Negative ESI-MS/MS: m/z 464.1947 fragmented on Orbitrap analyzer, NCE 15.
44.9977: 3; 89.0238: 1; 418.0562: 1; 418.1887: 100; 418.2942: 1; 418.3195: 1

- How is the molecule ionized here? [M+HCOO]-
- What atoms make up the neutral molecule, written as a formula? C23H25N5O3
- Key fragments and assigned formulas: 418.1887 C23H24N5O3-
- Elucidated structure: COc1cc(OC)cc(-c2cccc(NC(=O)C3CCN(c4cnccn4)CC3)n2)c1
